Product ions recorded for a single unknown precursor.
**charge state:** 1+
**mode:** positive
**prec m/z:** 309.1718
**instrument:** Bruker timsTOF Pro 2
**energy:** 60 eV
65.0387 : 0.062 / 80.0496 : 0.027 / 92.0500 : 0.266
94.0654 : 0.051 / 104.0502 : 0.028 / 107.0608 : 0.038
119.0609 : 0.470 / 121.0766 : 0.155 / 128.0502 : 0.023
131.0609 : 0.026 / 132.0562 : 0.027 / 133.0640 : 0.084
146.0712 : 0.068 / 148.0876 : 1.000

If [M+H]+ is correct, the neutral compound is 309.1718 - 1.0073 = 308.1645 Da.
Mass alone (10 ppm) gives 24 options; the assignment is C18H20N4O, error +2.6 ppm, RDBE 11.
Formulas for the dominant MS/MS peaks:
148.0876 C8H10N3+, loss of C10H11NO
146.0712 C8H8N3+, loss of C10H13NO
121.0766 C7H9N2+, loss of C11H12N2O
119.0609 C7H7N2+, loss of C11H14N2O
92.0500 C6H6N+, loss of C12H15N3O
Interpreted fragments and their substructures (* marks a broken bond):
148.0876 *CN1CCc2cncnc2C1
146.0712 *CN1CCc2cncnc2C1
121.0766 *CCc1cncnc1C*
119.0609 *CCc1cncnc1C*
All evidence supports C18H20N4O with the connectivity O=C(CCN1CCc2cncnc2C1)N1CCc2ccccc21.
